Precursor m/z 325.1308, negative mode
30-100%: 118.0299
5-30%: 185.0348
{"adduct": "[M-H]-", "candidate_formulas": "C17H18N4O3 (+0.6 ppm), C15H20F2N4S (+1.2 ppm), C14H19FN4O4 (-2.9 ppm), C13H24ClFN2O4 (-8.5 ppm); 46 CHNOPSFCl formulas within 10 ppm", "formula": "C17H18N4O3", "fragments": "185.0348 C10H5N2O2-, 118.0299 C7H4NO-", "name": "2-{2-[(4R)-2-(1H-imidazol-2-yl)-4-methoxypyrrolidin-1-yl]-2-oxoethoxy}benzonitrile", "smiles": "COC1CC(c2ncc[nH]2)N(C(=O)COc2ccccc2C#N)C1", "instrument": "Bruker timsTOF Pro 2", "collision_energy": "40 eV", "ccs": "177.5"}
